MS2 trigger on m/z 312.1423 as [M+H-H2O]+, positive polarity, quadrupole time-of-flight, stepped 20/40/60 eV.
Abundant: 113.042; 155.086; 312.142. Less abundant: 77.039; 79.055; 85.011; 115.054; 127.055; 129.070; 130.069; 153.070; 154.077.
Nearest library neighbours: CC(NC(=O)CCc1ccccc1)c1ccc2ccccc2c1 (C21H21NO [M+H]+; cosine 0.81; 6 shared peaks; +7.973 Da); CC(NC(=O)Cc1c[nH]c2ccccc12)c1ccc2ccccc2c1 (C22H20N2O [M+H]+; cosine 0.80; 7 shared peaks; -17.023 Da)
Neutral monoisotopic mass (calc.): 329.1449
What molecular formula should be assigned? C19H23NO2S
Precursor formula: C19H22NOS+
Q: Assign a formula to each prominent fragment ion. 155.086 C12H11+; 153.070 C12H9+; 130.069 C6H12NS+; 113.042 C6H9S+; 79.055 C6H7+
Which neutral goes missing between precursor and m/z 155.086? C7H11NOS
Structural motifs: amide; alcohol; thioether; benzene ring
Structure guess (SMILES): C1CSCCC1(O)CNC(=O)C(C)c1ccc2ccccc2c1
